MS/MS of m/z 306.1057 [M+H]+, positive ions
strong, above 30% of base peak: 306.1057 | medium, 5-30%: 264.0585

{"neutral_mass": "305.0987", "formula": "C18H15N3S", "fragments": "264.0585 C15H10N3S+", "groups": "thioether, benzene ring", "smiles": "CCCSc1nnc2c3ccccc3c3ccccc3c2n1", "instrument": "Orbitrap ID-X", "collision_energy": "NCE 20"}
